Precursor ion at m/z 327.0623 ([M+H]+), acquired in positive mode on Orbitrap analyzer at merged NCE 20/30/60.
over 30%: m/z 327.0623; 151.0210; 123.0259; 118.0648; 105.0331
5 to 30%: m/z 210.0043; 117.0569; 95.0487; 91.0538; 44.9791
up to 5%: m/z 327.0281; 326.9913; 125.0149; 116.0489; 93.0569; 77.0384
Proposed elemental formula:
C17H14N2OS2
Inferred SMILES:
Cc1ccccc1-c1nsc(SCC(=O)c2ccccc2)n1
